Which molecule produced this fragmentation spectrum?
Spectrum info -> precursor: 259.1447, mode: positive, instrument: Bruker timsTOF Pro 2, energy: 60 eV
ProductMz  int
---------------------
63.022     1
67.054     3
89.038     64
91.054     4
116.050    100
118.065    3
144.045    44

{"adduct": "[M+H]+", "formula": "C15H18N2O2", "smiles": "COCC(NC(=O)c1c[nH]c2ccccc12)C1CC1"}
